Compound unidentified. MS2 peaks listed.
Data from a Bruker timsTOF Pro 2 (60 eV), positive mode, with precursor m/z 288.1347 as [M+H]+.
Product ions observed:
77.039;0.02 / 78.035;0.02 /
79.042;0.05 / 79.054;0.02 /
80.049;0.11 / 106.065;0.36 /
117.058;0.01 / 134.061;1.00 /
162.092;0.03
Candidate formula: C15H17N3O3. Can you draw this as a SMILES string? n1ccc(C2OCCCC2NC(=O)c2cc(C)on2)cc1.
